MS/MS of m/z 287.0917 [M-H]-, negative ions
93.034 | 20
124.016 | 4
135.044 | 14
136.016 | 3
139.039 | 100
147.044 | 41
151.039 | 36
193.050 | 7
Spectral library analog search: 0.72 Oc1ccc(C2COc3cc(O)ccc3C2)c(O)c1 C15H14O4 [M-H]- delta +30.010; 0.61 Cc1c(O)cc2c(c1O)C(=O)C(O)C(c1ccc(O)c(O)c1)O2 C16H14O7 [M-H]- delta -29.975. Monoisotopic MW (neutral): 288.0998. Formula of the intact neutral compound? C16H16O5. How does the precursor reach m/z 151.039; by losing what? C8H8O2. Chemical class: Linear 1,3-diarylpropanoids. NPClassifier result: Shikimates and Phenylpropanoids > Flavonoids > Chalcones. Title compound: Loureirin D. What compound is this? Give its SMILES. COc1cc(O)cc(O)c1CCC(=O)c1ccc(O)cc1. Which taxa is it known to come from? Dracaena cochinchinensis. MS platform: Orbitrap ID-X. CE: 30% (normalized).
